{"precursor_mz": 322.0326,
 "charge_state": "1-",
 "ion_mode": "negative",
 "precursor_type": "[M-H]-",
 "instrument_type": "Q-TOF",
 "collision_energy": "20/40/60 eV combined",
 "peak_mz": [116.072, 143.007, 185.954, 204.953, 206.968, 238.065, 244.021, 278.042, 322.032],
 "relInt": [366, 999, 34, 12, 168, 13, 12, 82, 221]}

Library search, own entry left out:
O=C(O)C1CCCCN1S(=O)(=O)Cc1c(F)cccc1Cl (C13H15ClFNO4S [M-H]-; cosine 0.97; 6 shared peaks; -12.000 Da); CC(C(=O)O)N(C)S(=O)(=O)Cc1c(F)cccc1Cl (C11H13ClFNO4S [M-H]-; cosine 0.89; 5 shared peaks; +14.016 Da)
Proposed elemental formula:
C12H15ClFNO4S
Fragment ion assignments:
278.042 C11H14ClFNO2S-; 185.954 C7H3ClO2S-; 143.007 C7H5ClF-; 116.072 C5H10NO2-
So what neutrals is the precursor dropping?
CO2 (carbon dioxide) to 278.042
double_bond_equivalents:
5
Compound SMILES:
CCCN(CC(=O)O)S(=O)(=O)Cc1c(F)cccc1Cl
